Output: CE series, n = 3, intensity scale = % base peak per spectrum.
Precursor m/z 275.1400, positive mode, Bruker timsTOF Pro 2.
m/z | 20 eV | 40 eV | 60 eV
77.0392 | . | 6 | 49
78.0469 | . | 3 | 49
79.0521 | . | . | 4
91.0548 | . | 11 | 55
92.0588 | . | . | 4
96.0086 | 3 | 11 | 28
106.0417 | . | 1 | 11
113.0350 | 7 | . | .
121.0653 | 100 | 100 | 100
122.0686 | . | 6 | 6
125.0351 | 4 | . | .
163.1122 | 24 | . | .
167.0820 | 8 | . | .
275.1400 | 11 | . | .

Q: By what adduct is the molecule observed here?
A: [M+H]+
Q: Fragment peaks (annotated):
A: 163.1122 C11H15O+, 121.0653 C8H9O+, 106.0417 C7H6O+, 96.0086 C4H2NO2+, 91.0548 C7H7+, 78.0469 C6H6+, 77.0392 C6H5+
Q: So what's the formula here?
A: C15H18N2O3
Q: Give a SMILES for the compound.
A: COc1ccc(CC(C)CNC(=O)c2ccon2)cc1
